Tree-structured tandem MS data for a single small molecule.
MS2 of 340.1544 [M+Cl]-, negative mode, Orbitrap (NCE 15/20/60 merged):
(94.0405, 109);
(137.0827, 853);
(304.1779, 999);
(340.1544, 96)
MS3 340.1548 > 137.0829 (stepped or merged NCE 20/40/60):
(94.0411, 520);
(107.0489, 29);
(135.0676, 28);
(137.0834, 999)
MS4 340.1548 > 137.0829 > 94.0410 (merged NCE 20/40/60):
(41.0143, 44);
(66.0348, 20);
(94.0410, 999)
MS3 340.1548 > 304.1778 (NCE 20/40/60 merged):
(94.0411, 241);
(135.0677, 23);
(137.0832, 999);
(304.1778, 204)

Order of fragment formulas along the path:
C15H23ClN5O2- -(C9H14ClNO2)-> C6H9N4- -(C2H5N)-> C4H4N3-
C15H23ClN5O2- -(ClH)-> C15H22N5O2-
Determine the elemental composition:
C15H23N5O2
SMILES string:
CC(=O)NC1(C(=O)N2CCC(c3ncn[nH]3)C2)CCCCC1
